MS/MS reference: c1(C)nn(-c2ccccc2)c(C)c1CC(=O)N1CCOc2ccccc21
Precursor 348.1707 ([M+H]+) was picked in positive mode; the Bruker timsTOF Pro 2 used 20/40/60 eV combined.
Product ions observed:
77.0384 | 0.03
109.0762 | 0.02
117.0656 | 0.02
118.0658 | 0.04
128.0514 | 0.03
130.0655 | 0.09
136.0760 | 0.03
143.0715 | 0.07
144.0811 | 0.24
168.0810 | 0.04
169.0787 | 0.03
171.0921 | 0.04
185.1079 | 0.89
213.1024 | 0.04
348.1716 | 1.00
